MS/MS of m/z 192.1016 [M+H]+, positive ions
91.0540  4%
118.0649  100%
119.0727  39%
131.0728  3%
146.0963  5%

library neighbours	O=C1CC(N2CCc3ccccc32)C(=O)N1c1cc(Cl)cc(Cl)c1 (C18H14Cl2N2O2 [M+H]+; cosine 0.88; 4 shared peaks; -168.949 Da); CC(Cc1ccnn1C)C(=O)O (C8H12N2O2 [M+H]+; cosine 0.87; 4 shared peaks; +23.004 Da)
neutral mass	191.0946
formula	C11H13NO2
fragments	146.0963 C10H12N+; 119.0727 C8H9N+; 118.0649 C8H8N+; 91.0540 C7H7+
diagnostic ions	91.0540 = benzyl/tropylium
groups	carboxylic acid, aniline nitrogen, benzene ring
smiles	CC(C(=O)O)N1CCc2ccccc21
instrument	Orbitrap ID-X
collision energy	60% (normalized)
